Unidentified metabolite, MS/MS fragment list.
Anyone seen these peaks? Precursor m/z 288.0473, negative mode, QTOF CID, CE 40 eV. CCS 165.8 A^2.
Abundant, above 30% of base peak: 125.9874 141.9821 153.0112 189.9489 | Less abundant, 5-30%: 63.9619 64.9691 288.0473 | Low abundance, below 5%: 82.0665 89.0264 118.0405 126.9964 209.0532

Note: [M-H]- assumed; M = 288.0473 + 1.0073 = 289.0546 Da.
10 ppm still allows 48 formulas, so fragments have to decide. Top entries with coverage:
C7H13F2N3O5S +0.6 ppm, 98%
C10H10ClF2N5O +1.3 ppm, 83%
C12H16ClNO3S +2.2 ppm, 99%
C11H16NO4PS +2.8 ppm, 99%
No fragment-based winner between C12H16ClNO3S and C11H16NO4PS; C12H16ClNO3S is assigned (+2.2 ppm, RDBE 5).
Reading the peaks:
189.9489 C6H3ClO3S-, loss of C6H12N
125.9874 C6H3ClO-, loss of C6H12NO2S
82.0665 C5H8N-, loss of C7H7ClO3S
64.9691 HO2S-, loss of C12H14ClNO
63.9619 O2S-, loss of C12H15ClNO
Annotation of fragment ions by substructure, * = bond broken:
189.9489 *Oc1cc(S(*)(=O)=O)ccc1Cl
125.9874 *Oc1cc(*)ccc1Cl
82.0665 *NC1CCCC1
Pretty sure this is 4-chloro-N-cyclopentyl-3-methoxybenzene-1-sulfonamide, C12H16ClNO3S, SMILES C1CCC(NS(=O)(=O)c2ccc(Cl)c(OC)c2)C1.
